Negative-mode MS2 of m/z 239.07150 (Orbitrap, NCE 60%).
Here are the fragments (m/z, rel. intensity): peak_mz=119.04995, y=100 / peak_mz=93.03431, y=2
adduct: [M-H]-
formula: C15H12O3
fragments: 119.04995 C8H7O-
class: Flavonoids / Flavans
np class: Shikimates and Phenylpropanoids > Flavonoids > Flavanones
groups: ketone, phenol, benzene ring
smiles: O=C1CC(c2ccc(O)cc2)Oc2ccccc21
name: 2-(4-HYDROXY-PHENYL)-CHROMAN-4-ONE
